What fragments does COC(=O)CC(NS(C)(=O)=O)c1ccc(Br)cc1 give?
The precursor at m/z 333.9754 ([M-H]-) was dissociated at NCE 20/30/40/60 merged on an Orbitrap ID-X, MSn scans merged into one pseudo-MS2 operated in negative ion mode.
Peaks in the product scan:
strong (>30%): 41.0028 [C2HO-] 73.0289 [C3H5O2-] 78.9733 [HNO2S-] 78.9853 [CH3O2S-] 93.9965 [CH4NO2S-]
medium (5-30%): 61.9705 [NOS-] 63.9622 [O2S-] 78.9183 [Br-] 333.9755 [C11H13BrNO4S-]
